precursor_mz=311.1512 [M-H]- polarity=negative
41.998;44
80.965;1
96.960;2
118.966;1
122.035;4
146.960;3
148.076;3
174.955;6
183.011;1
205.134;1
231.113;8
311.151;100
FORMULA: C17H20N4O2
RDBE: 10
SMILES: Cc1ccc(C(=O)NCCCNC(=O)c2cnccn2)cc1C
INSTRUMENT: Orbitrap ID-X
COLLISION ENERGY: merged NCE 20/30/60
